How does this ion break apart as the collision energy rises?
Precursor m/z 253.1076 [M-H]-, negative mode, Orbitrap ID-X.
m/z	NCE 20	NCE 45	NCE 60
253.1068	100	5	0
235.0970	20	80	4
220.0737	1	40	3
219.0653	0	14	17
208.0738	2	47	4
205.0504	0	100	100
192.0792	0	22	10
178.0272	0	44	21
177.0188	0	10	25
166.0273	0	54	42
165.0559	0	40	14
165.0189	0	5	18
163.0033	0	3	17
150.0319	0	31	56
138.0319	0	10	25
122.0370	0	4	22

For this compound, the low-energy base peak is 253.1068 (C13H17O5-) and the high-energy base peak is 205.0504 (C11H9O4-).
So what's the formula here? C13H18O5. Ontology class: Carbonyl compounds. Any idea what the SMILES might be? C(CO)c1c(O)cc(OC)c(C(=O)CCC)c1O. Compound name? Phomalone. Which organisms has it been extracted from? Leptosphaeria etheridgei.
